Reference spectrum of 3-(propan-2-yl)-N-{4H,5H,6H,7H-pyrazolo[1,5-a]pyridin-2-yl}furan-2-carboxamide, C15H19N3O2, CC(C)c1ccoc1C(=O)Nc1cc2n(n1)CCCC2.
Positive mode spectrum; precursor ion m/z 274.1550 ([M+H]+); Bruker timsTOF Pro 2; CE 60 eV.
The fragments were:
+++ (> 30 %): 122.036 [C5H4N3O+] 240.115 [C14H14N3O+]. ++ (5–30 %): 77.039 [C6H5+] 79.055 [C6H7+] 81.070 [C6H9+] 91.055 [C7H7+] 106.041 [C5H4N3+] 109.029 109.065 [C7H9O+] 136.087 [C7H10N3+] 148.088 [C8H10N3+] 164.083 [C8H10N3O+]. + (≤ 5 %): 81.034 107.048 [C7H7O+] 119.049 [C8H7O+] 120.045 [C7H6NO+] 137.060 [C8H9O2+] 184.084.
CCS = 168.5
